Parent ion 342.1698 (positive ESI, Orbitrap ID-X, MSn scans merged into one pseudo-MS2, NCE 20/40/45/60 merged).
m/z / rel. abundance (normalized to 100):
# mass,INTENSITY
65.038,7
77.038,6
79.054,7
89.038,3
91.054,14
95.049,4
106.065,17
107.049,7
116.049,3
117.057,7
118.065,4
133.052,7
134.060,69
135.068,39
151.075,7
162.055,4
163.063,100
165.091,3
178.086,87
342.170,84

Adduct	[M+H]+
Formula	C20H23NO4
Class	Alkaloids and derivatives > Protoberberine alkaloids and derivatives
Smiles	COc1cc2c(cc1O)CCN1Cc3c(ccc(OC)c3OC)CC21
Name	(+)-Corypalmine
Reported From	Annona leptopetala, Guatteria friesiana and others
